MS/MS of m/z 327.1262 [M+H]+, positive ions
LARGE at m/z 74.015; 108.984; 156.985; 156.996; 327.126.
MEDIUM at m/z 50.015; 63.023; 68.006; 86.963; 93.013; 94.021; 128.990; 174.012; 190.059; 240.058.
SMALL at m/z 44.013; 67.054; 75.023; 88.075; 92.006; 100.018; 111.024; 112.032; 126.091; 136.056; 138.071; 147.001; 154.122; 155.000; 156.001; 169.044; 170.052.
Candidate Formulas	C16H20ClFN2O2 (-2.5 ppm), C8H17F2N8O2P (+2.8 ppm), C11H23ClN4O3S (+3.0 ppm), C17H18N4OS (-3.7 ppm); 28 CHNOPSFCl formulas within 5 ppm
Formula	C16H20ClFN2O2
Smiles	O=C(NCC1(N2CCOCC2)CCC1)c1c(F)cccc1Cl
Instrument	Orbitrap ID-X, MSn scans merged into one pseudo-MS2
Collision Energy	stepped or merged NCE 20/40/45/60
